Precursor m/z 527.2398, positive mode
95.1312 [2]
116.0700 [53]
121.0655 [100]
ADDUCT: [2M+H]+
FORMULA: C14H17NO4
GROUPS: carboxylic acid, amide, methoxy, benzene ring, pyrrolidine
SMILES: COc1ccccc1CC(=O)N1CCCC1C(=O)O
INSTRUMENT: Bruker timsTOF Pro 2
COLLISION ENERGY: 60 eV
CCS: 217.3
